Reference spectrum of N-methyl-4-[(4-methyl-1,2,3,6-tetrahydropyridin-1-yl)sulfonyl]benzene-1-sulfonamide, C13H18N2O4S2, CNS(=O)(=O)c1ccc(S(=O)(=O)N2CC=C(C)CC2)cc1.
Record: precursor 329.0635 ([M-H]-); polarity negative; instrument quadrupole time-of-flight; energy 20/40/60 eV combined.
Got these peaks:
m/z 104.051 : 19%, 105.059 : 48%, 106.067 : 3%, 120.046 : 34%, 121.053 : 68%, 169.021 : 82%, 265.102 : 100%, 329.064 : 97%
Collision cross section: 175.3
